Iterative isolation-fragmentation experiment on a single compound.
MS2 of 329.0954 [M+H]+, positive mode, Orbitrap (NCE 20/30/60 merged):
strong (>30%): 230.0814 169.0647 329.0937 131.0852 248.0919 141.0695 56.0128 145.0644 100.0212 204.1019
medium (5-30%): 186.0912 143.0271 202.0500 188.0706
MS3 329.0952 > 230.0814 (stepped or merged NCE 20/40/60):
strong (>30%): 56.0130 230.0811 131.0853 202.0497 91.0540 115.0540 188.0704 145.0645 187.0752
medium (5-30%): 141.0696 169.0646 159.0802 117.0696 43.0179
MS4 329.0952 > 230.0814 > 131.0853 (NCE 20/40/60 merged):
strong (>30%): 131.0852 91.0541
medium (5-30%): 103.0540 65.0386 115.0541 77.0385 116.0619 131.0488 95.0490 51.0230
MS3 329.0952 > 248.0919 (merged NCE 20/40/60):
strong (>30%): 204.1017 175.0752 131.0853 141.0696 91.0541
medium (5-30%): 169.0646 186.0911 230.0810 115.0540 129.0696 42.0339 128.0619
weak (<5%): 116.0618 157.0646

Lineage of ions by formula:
C17H17N2O3S+ -(C4H5NS)-> C13H12NO3+ -(C3HNO3)-> C10H11+
formula	C17H16N2O3S
smiles	c1csc(NC(=O)N2CCC3(CC2)OC(=O)c2ccccc23)c1
